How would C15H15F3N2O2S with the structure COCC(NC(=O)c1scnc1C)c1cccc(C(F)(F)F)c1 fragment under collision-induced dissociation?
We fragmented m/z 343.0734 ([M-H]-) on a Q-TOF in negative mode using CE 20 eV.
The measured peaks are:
+ (below 5%): 313.0446. ++ (5-30%): 70.9970 244.0588 [C11H9F3NO2-]. +++ (above 30% of base peak): 98.0077 212.0331 [C10H5F3NO-] 311.0477 [C14H10F3N2OS-] 343.0744 [C15H14F3N2O2S-].
Ion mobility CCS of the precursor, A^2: 177.1
